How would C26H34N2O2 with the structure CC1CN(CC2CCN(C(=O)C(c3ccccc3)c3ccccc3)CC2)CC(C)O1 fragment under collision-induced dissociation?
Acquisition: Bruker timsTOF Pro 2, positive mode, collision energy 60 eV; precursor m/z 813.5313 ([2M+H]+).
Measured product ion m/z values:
**High (above 30% of base peak)** 407.268 [C26H35N2O2+]
**Mid (5-30%)** 98.096 [C6H12N+], 167.086 [C13H11+]
**Low (below 5%)** 213.199, 292.169 [C20H22NO+], 293.169
CCS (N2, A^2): 288.8
